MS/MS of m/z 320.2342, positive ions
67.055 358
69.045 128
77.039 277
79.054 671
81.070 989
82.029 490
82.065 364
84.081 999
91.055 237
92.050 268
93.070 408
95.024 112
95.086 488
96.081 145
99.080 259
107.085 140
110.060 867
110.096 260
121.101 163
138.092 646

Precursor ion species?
[M+H]+
MolecularFormula:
C18H29N3O2
Q: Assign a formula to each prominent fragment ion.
110.060 C6H8NO+, 84.081 C5H10N+, 81.070 C6H9+
What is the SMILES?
O=C(CCn1ccnc1)N1CCCCC1CC1(O)CCCCC1
Known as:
1-{2-[(1-hydroxycyclohexyl)methyl]piperidin-1-yl}-3-(1H-imidazol-1-yl)propan-1-one
Instrument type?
Bruker timsTOF Pro 2
CE:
60 eV
Collision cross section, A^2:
180.9
